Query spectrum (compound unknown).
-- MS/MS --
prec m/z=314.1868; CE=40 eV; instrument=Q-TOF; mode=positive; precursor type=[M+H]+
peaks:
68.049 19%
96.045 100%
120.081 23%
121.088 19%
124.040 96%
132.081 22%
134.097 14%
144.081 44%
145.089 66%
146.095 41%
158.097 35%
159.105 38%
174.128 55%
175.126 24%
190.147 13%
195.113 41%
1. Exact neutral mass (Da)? 313.1790
2. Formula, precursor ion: C18H24N3O2+
3. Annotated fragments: 174.128 C12H16N+; 145.089 C10H11N+; 144.081 C10H10N+; 124.040 C6H6NO2+; 96.045 C5H6NO+
4. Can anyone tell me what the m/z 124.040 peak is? C6H6NO2+
5. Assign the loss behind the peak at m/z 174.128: C6H8N2O2
6. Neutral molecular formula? C18H23N3O2
7. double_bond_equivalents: 9
8. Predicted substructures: amide; aniline nitrogen; benzene ring
9. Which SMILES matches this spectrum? CCC1CN(C)c2ccccc2CN1C(=O)c1oc(C)nc1C
10. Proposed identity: 4-(2,4-dimethyl-1,3-oxazole-5-carbonyl)-3-ethyl-1-methyl-2,3,4,5-tetrahydro-1H-1,4-benzodiazepine
